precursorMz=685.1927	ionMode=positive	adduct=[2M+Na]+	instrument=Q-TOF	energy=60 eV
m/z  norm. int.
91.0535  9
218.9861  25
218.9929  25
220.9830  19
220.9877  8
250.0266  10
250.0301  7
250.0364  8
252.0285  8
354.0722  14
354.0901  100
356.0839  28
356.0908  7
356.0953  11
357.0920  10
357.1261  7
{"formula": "C15H22ClNO3S", "smiles": "c1(OC)cc(C)c(Cl)cc1S(=O)(=O)N(C)C1CCCCC1"}
